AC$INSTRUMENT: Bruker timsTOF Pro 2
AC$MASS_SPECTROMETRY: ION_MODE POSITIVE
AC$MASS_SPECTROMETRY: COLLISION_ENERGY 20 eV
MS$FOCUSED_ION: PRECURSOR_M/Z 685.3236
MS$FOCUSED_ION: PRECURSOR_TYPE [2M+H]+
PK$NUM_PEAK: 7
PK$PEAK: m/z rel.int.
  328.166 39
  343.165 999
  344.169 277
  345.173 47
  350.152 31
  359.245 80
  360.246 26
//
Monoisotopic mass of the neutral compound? 342.1580
What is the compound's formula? C19H22N2O4
Major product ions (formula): 343.165 C19H23N2O4+
What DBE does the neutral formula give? 10
